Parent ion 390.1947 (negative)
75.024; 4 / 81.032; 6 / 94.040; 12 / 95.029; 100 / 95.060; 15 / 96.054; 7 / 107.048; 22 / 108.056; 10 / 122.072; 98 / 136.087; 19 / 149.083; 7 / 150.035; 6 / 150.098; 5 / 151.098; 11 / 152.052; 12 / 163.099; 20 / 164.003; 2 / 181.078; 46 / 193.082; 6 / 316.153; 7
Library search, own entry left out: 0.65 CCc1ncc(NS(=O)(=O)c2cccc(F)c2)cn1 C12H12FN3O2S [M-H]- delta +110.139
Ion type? [M+HCOO]-
Uncharged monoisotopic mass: 345.1965
Formula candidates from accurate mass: C18H24FN5O (0.0 ppm), C10H26ClF2N9 (-0.8 ppm), C12H29ClFN5O3 (+6.4 ppm); 27 CHNOPSFCl formulas within 10 ppm
Give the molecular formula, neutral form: C18H24FN5O
Formula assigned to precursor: C19H25FN5O3-
Loss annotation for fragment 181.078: C10H15N3O2
Which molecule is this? 2-[3-(4-ethyl-4H-1,2,4-triazol-3-yl)piperidin-1-yl]-N-[(4-fluorophenyl)methyl]acetamide
Which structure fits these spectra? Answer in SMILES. CCn1cnnc1C1CCCN(CC(=O)NCc2ccc(F)cc2)C1
Instrument: Bruker timsTOF Pro 2
Collision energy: 60 eV
Collision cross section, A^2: 190.7
